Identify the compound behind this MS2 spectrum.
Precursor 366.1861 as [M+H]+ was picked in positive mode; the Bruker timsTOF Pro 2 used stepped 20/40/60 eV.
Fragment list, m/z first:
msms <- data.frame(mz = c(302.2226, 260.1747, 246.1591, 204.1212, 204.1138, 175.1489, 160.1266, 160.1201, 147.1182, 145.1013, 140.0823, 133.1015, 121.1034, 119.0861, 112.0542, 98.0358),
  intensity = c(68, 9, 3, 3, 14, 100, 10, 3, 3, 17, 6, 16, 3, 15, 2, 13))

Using [M+H]+, the arithmetic 366.1861 - 1.0073 gives 365.1788 Da for M.
Only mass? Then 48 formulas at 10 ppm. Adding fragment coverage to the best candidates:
C16H32NO4PS -0.4 ppm, 92%
C18H27N3O3S +4.1 ppm, 99%
C12H28N7O2PS +7.0 ppm, 95%
Highest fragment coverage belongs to C18H27N3O3S, which deviates by +4.1 ppm and has RDBE 7.
Main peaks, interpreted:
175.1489 C13H19+, loss of C5H9N3O3S
145.1013 C11H13+, loss of C7H15N3O3S
119.0861 C9H11+, loss of C9H17N3O3S
98.0358 C3H4N3O+, loss of C15H24O2S
Here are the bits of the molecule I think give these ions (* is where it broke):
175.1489 *Cc1c(C)cc(C(C)(C)C)cc1C
119.0861 *Cc1c(C)cc(*)cc1C
98.0358 *Cn1c(*)nnc1O
Correct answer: CCCn1c(O)nnc1S(=O)(=O)Cc1c(C)cc(C(C)(C)C)cc1C with formula C18H27N3O3S
